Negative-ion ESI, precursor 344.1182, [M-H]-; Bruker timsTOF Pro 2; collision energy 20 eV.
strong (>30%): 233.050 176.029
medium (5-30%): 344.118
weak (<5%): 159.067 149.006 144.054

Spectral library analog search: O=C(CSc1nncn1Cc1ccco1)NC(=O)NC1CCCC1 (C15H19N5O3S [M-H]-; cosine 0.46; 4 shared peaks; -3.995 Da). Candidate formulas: C11H20ClN9S (+1.1 ppm), C16H19N5O2S (-1.4 ppm), C13H20ClF4N3O (+6.9 ppm); 66 CHNOPSFCl formulas within 10 ppm. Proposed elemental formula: C16H19N5O2S. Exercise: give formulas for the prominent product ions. 233.050 C10H9N4OS-, 176.029 C8H6N3S-. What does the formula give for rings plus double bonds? 10. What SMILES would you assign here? O=C(CSc1nncn1-c1ccccc1)NC(=O)NC1CCCC1.
